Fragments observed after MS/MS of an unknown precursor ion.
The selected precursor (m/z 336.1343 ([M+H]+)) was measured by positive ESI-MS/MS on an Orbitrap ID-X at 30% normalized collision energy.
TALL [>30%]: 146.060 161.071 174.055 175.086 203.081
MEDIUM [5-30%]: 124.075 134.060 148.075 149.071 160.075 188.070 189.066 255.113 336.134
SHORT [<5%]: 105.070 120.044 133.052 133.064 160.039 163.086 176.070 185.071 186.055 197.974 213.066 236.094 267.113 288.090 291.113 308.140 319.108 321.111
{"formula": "C19H17N3O3", "smiles": "c1cccc(OC)c1-c1cc(CNc2nc3cc(C)ccc3o2)on1"}
